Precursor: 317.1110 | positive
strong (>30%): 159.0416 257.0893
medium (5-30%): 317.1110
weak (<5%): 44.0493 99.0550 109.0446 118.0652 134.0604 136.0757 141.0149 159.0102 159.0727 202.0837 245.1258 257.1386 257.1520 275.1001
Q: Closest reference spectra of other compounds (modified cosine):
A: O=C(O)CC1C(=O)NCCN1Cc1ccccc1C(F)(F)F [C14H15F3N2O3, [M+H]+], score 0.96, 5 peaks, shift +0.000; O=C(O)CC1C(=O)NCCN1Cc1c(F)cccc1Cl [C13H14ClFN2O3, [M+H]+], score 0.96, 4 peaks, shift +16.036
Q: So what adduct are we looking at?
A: [M+H]+
Q: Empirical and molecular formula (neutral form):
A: C14H15F3N2O3
Q: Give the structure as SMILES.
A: O=C(O)CC1C(=O)NCCN1Cc1cccc(C(F)(F)F)c1
Q: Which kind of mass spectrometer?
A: Orbitrap ID-X
Q: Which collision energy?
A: merged NCE 20/30/45/60
